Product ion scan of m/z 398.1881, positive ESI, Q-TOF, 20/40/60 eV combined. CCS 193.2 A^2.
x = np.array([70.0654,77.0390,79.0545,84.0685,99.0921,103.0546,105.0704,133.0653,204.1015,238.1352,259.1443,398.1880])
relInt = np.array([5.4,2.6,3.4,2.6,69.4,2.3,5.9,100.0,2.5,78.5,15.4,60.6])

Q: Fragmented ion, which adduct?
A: [M+H]+
Q: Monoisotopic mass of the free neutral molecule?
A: 397.1802
Q: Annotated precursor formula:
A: C22H25FN3O3+
Q: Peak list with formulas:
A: 238.1352 C12H17FN3O+, 133.0653 C9H9O+, 99.0921 C5H11N2+
Q: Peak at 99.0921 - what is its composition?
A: C5H11N2+
Q: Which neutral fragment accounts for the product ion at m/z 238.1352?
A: C10H8O2
Q: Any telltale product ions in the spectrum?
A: 77.0390 = phenyl
Q: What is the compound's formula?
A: C22H24FN3O3
Q: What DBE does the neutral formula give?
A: 12
Q: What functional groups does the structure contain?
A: amide; tertiary amine; benzene ring; piperazine; aryl fluoride
Q: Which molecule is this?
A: 2-{4-[2-(2,3-dihydro-1-benzofuran-5-yl)acetyl]piperazin-1-yl}-N-(4-fluorophenyl)acetamide
Q: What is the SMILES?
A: O=C(CN1CCN(C(=O)Cc2ccc3c(c2)CCO3)CC1)Nc1ccc(F)cc1
